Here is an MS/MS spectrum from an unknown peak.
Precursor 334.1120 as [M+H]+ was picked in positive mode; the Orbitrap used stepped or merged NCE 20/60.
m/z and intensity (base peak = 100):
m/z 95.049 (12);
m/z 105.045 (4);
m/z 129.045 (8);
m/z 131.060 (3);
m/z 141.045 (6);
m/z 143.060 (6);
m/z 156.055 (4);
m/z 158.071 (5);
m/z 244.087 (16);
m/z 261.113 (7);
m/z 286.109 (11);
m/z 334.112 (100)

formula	C18H15N5S
smiles	CSc1nc(Nc2ccccc2)c2cnn(-c3ccccc3)c2n1
